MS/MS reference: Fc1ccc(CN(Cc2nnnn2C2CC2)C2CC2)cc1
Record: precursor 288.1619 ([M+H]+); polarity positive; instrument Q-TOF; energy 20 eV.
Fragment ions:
**Tall [>30%]** 109.0452	123.0921
**Medium [5-30%]** 178.1031	288.1622
**Short [<5%]** 219.1043
CCS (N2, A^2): 165.9
